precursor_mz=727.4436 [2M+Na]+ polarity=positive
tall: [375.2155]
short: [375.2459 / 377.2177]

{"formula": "C21H28N4O", "fragments": "375.2155 C21H28N4NaO+", "instrument": "Bruker timsTOF Pro 2", "collision_energy": "60 eV", "ccs": "267.0"}
